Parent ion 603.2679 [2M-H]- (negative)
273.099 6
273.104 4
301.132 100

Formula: C15H18N4O3
Groups: amide; phenol; benzene ring; morpholine
Smiles: O1CCN(C(=O)c2cnnn2CC)CC1c1cccc(O)c1
Instrument: Bruker timsTOF Pro 2
Collision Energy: 20/40/60 eV combined
Ccs: 232.4
